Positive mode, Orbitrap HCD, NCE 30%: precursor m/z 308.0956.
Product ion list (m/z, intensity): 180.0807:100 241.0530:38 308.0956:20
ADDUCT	[M+H-H2O]+
NEUTRAL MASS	325.0982
CANDIDATE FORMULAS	C8H16F5N5OS (-2.1 ppm), C18H16ClN3O (+2.1 ppm), C17H21Cl2NO (-3.5 ppm), C12H18ClF2N3O3 (-4.9 ppm); 29 CHNOPSFCl formulas within 5 ppm
FORMULA	C18H16ClN3O
FRAGMENTS	241.0530 C14H10ClN2+; 180.0807 C13H10N+
RDBE	12
SMILES	O=C(CC(c1ccccc1)n1cccc1)Nc1ccc(Cl)cn1
